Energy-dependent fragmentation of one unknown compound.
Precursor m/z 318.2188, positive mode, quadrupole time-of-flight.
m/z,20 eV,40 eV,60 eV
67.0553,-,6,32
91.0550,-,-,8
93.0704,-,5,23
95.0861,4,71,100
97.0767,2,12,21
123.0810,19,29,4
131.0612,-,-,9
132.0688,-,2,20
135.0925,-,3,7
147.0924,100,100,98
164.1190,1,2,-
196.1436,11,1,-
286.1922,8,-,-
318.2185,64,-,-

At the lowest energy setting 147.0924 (C9H11N2+) is the base peak; at the highest, 95.0861 (C7H11+) is.
Q: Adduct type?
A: [M+H]+
Q: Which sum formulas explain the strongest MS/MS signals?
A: 196.1436 C10H18N3O+; 147.0924 C9H11N2+; 132.0688 C8H8N2+; 123.0810 C8H11O+; 97.0767 C5H9N2+; 95.0861 C7H11+; 93.0704 C7H9+; 67.0553 C5H7+
Q: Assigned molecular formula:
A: C18H27N3O2
Q: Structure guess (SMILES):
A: COC1CC(c2nc(C)c(C)[nH]2)N(C(=O)C(C)=C2CCCC2)C1
